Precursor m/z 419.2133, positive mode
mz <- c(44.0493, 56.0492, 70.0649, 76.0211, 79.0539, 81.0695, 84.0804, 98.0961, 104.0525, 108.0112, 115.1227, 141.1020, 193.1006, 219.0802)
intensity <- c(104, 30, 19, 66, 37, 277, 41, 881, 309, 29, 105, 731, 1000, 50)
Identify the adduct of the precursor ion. [M+H]+
What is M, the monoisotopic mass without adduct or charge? 418.2072
Deduce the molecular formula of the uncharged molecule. C18H34N4O3S2
Assigned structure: CS(=O)(=O)NCC1CCCCN1C(=O)NCC1(N2CCSCC2)CCCC1
Instrument: Orbitrap ID-X
Which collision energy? NCE 60
